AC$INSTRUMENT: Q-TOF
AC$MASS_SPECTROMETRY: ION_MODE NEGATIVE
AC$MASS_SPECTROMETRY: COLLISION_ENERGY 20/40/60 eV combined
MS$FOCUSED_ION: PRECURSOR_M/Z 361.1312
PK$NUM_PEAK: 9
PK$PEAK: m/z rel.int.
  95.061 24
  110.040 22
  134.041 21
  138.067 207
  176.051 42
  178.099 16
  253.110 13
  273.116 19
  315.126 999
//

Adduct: [M+HCOO]-. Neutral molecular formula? C16H17FN4O2. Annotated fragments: 315.126 C16H16FN4O2-; 176.051 C10H7FNO-; 138.067 C6H8N3O-. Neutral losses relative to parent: CH2O2 (formic acid from the adduct) to 315.126. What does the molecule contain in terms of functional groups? amide; lactam; benzene ring; pyrazole; aryl fluoride. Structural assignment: Cc1nn(C)cc1C(=O)NC1CC(=O)N(c2ccccc2F)C1.
